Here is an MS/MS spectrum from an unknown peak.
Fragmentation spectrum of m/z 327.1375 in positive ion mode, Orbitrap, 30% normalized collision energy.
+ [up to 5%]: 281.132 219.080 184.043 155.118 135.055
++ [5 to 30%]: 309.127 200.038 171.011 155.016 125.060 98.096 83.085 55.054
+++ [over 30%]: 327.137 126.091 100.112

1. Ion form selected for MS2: [M+H]+
2. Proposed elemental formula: C15H22N2O4S
3. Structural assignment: COc1cccc(S(=O)(=O)NCC(=O)N2CCCCCC2)c1
